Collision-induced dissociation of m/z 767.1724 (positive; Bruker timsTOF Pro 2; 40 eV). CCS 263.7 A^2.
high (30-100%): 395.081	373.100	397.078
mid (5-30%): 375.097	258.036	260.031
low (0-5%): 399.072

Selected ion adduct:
[2M+Na]+
What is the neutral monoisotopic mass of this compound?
372.0911
What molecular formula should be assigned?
C16H21ClN2O4S
